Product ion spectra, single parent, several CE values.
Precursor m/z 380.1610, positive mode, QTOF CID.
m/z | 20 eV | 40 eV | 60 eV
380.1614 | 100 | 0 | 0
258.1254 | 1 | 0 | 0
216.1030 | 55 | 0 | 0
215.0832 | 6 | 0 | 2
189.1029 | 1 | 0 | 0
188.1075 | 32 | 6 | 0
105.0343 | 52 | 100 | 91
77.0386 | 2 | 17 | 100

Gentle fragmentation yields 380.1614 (C21H22N3O4+) as the main ion, while stronger fragmentation makes 77.0386 (C6H5+) the main ion.
Adduct: [M+H]+
Fragments: 216.1030 C13H14NO2+, 188.1075 C12H14NO+, 105.0343 C7H5O+, 77.0386 C6H5+
Formula: C21H21N3O4
Smiles: c1(NC(=O)C2CCN(C(=O)c3ccccc3)CC2)ccc2oc(=O)n(C)c2c1
Name: 1-benzoyl-N-(3-methyl-2-oxo-2,3-dihydro-1,3-benzoxazol-5-yl)piperidine-4-carboxamide
